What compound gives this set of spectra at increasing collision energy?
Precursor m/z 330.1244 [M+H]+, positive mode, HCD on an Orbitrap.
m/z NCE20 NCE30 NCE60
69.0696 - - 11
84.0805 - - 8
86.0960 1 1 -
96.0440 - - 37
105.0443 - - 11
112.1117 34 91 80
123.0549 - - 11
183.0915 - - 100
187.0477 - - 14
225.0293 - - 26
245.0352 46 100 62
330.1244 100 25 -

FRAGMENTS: 245.0352 C10H8F3N2S+, 225.0293 C10H7F2N2S+, 187.0477 C8H6F3N2+, 112.1117 C7H14N+, 69.0696 C5H9+
FORMULA: C15H18F3N3S
SMILES: Cc1cc(C(F)(F)F)nc(SCCN2CCCCC2)c1C#N
